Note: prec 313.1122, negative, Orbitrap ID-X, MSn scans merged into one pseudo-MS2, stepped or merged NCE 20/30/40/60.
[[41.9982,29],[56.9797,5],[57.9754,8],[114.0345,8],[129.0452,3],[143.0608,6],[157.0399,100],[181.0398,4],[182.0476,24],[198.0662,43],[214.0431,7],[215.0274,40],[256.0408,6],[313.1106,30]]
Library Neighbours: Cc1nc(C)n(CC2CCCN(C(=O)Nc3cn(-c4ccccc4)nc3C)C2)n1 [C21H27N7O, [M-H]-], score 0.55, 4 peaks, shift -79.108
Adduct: [M-H]-
Candidate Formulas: C16H18N4OS (-2.1 ppm), C8H17ClF2N8O (+4.1 ppm), C10H23ClN4O3S (+4.9 ppm); 21 CHNOPSFCl formulas within 5 ppm
Formula: C16H18N4OS
Precursor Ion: C16H17N4OS-
Fragments: 256.0408 C12H8N4OS-, 214.0431 C11H8N3S-, 157.0399 C9H5N2O-, 143.0608 C9H7N2-, 114.0345 C8H4N-, 41.9982 CNO-
Diagnostic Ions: 41.9982 = cyanate
Groups: amide; benzene ring; indole; thiazole
Smiles: CC(C)CNc1nc(C(=O)Nc2cccc3[nH]ccc23)cs1
